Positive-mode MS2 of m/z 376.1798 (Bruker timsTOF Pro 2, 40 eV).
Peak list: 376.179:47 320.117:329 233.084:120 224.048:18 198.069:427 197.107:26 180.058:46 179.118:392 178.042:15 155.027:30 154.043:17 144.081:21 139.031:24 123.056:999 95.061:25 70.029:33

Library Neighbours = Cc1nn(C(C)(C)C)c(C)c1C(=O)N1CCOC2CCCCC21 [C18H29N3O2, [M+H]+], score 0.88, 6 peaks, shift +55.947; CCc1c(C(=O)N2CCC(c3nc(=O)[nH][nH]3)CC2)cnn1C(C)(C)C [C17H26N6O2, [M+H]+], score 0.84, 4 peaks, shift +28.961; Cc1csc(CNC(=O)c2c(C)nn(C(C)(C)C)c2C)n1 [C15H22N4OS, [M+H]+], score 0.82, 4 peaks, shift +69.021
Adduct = [M+H]+
Candidate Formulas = C14H28ClF2N3O4 (-3.0 ppm), C20H26ClN3O2 (+3.1 ppm), C19H26N3O3P (+3.6 ppm), C17H30Cl2F3N (+4.8 ppm), C14H31ClFN3O3S (-8.9 ppm); 72 CHNOPSFCl formulas within 10 ppm
Formula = C20H26ClN3O2
Smiles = CCc1c(C(=O)N2CCOC(c3ccccc3Cl)C2)cnn1CC(C)C
